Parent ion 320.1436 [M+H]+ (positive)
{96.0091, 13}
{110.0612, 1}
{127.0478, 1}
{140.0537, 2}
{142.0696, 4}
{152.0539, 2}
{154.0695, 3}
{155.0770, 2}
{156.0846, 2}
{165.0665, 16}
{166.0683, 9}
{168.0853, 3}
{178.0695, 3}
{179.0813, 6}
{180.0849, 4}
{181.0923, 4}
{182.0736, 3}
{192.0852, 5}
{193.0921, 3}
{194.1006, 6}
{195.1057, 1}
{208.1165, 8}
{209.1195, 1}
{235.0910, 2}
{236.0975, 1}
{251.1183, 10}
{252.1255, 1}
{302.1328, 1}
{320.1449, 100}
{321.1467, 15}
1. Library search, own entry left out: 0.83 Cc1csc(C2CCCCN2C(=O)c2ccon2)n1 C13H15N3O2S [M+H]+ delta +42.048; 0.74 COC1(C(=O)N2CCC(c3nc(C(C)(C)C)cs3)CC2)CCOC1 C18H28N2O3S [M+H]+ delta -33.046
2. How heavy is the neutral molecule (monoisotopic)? 319.1354
3. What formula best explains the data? C16H21N3O2S
4. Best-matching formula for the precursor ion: C16H22N3O2S+
5. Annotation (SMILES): CC(C)(C)c1csc(C2CCCCN2C(=O)c2ccon2)n1
6. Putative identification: 2-(4-tert-butyl-1,3-thiazol-2-yl)-1-(1,2-oxazole-3-carbonyl)piperidine
7. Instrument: Bruker timsTOF Pro 2
8. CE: stepped 20/40/60 eV
9. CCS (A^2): 171.7
